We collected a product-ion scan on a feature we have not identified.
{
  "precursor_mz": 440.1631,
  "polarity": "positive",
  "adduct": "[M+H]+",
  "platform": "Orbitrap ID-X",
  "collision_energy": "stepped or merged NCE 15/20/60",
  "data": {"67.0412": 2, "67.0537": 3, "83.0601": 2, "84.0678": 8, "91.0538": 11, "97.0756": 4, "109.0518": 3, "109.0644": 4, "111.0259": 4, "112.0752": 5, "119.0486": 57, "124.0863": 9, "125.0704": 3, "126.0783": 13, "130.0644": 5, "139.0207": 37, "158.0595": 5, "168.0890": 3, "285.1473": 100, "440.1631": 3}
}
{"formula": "C23H25N3O4S", "smiles": "CC(=O)N1CCN(c2oc(-c3ccccc3C)nc2S(=O)(=O)c2ccc(C)cc2)CC1"}
